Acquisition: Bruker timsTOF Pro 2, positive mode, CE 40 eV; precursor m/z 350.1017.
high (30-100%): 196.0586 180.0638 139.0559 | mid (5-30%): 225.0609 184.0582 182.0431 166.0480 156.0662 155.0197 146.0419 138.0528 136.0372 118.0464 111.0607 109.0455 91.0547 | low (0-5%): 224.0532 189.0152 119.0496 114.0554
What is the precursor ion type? [M+H]+
Possible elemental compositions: C15H15F4NO4 (+2.0 ppm), C12H23Cl2F2N3S (-3.9 ppm), C13H20NO8P (+5.1 ppm); 95 CHNOPSFCl formulas within 10 ppm
Which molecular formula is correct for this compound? C15H15F4NO4
Assigned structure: OC(=O)C1(C(F)(F)F)CCN(C(=O)COc2cc(C)ccc2F)C1
